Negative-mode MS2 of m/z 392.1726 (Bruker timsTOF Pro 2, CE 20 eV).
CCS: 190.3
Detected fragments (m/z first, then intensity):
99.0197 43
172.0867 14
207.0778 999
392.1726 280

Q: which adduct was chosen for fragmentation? [M-H]-
Calc. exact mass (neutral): 393.1801
Molecular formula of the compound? C21H23N5O3
Structure, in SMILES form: COc1ccccc1C(=O)NCC(=O)N1CCCC(c2nnc3ccccn23)C1
Structure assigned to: 2-methoxy-N-[2-oxo-2-(3-{[1,2,4]triazolo[4,3-a]pyridin-3-yl}piperidin-1-yl)ethyl]benzamide
